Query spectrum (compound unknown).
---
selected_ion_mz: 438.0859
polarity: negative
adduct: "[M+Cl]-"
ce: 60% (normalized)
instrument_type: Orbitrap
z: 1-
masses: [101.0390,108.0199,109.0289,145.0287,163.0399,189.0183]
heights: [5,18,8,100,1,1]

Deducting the [M+Cl]- adduct from the precursor gives 438.0859 - 34.9694 = 403.1165 Da.
Neutral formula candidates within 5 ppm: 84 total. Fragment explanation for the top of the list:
C12H15F2N9O5 +0.2 ppm, 100%
C22H17N3O5 -0.8 ppm, 100%
C14H21N5O7S +0.8 ppm, 100%
C17H18ClN7O3 +1.3 ppm, 100%
C16H18N7O4P +1.8 ppm, 100%
Equal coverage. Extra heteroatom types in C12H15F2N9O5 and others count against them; C22H17N3O5 stands (-0.8 ppm, RDBE 16).
Taking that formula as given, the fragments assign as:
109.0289 C6H5O2-, loss of C16H12ClN3O3
108.0199 C4H2N3O-, loss of C18H15ClO4
101.0390 C8H5-, loss of C14H12ClN3O5
Each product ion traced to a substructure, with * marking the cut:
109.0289 *Oc1ccccc1O*
108.0199 *C(=O)Nc1cnn(*)c1
The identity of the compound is O=C(Nc1cnn(CC2COc3ccccc3O2)c1)c1cc(=O)c2ccccc2o1, formula C22H17N3O5.
